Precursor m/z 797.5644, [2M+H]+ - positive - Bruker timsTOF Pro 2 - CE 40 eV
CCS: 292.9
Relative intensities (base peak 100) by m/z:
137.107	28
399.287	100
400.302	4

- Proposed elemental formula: C22H34N6O
- What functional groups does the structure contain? amide; tertiary amine; piperazine; pyrazole
- Annotation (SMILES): Cc1c(C(=O)N2CCN(Cc3cnn(C(C)(C)C)c3)CC2)cnn1C1CCCC1
